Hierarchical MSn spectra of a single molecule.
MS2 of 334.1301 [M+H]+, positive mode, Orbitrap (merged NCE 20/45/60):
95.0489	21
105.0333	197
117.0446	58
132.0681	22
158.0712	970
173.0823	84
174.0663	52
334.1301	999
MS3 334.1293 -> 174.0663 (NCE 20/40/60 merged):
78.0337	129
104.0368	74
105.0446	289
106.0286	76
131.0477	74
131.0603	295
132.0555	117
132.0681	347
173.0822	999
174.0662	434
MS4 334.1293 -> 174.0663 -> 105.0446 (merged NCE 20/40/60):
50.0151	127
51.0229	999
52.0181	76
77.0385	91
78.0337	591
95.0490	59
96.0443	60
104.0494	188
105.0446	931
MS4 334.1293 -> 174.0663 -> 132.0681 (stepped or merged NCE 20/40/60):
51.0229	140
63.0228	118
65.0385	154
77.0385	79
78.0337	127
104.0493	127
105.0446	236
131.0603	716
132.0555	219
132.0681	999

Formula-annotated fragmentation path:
C18H16N5O2+ -(C9H8N2O)-> C9H8N3O+ -(CNO)-> C8H8N2+
1. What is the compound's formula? C18H15N5O2
2. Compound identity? N-{[3-(1-METHYL-1H-1,3-BENZODIAZOL-5-YL)-1,2,4-OXADIAZOL-5-YL]METHYL}BENZAMIDE
3. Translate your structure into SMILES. c1cccc(C(=O)NCc2nc(-c3ccc4c(c3)ncn4C)no2)c1
